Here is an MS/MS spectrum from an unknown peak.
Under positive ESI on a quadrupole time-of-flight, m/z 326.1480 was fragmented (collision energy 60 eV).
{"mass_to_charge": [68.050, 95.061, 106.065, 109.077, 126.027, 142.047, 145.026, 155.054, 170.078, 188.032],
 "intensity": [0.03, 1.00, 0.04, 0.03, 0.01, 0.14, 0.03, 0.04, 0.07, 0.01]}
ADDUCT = [M+H]+
PRECURSOR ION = C16H19F3N3O+
FRAGMENTS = 170.078 C9H10F2N+; 155.054 C8H7F2N+; 145.026 C7H4F3+; 142.047 C7H6F2N+; 109.077 C6H9N2+; 95.061 C5H7N2+
FORMULA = C16H18F3N3O
GROUPS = amide, benzene ring, pyrazole, trifluoromethyl
SMILES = c1(C(F)(F)F)ccc(N(CC)C(=O)CCc2cnn(C)c2)cc1
